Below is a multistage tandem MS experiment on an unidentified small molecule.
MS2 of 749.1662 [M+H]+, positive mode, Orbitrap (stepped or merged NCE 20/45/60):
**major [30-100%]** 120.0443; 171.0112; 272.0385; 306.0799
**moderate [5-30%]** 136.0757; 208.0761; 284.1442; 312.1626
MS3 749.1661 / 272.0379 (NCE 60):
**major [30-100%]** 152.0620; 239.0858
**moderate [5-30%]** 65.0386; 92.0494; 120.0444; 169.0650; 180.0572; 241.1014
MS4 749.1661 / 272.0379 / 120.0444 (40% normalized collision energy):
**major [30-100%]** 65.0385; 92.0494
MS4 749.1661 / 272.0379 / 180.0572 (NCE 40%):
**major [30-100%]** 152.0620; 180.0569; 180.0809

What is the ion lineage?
C37H37N2O9S3+, minus C23H27NO6S2 gives C14H10NO3S+
What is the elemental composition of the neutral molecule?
C37H36N2O9S3
Write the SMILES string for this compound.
CCN(Cc1cccc(S(=O)(=O)[O-])c1)c1ccc(C(=C2C=CC(=[N+](CC)Cc3cccc(S(=O)(=O)O)c3)C=C2)c2ccccc2S(=O)(=O)O)cc1
What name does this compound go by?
Brillant blue
